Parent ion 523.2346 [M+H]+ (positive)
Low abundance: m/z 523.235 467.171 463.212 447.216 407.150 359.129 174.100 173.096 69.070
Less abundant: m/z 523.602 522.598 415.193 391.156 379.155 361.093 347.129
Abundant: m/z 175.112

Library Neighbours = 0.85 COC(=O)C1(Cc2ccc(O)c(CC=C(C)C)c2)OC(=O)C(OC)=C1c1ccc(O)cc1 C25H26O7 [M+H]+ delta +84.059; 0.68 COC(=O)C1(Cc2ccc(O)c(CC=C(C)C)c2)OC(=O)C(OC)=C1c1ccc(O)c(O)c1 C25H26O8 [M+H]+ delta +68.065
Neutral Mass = 522.2254
Formula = C30H34O8
Precursor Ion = C30H35O8+
Class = Benzenoids > Phenols > Benzenediols
Groups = ester; lactone; phenol; methoxy; benzene ring; prenyl
Smiles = COC(=O)C1(Cc2ccc(O)c(CC=C(C)C)c2)OC(=O)C(OC)=C1c1cc(O)c(O)c(CC=C(C)C)c1
Instrument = Orbitrap ID-X
Collision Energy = NCE 20%
